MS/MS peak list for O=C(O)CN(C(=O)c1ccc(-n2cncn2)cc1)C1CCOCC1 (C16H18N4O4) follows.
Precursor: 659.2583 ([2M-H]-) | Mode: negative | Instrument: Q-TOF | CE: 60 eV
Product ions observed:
M/Z | Abundance | ion
144.0567 | 100 | C8H6N3-
200.0681 | 15 | 
186.0666 | 8 | C10H8N3O-
285.1361 | 6 | C15H17N4O2-
117.0450 | 4 | 
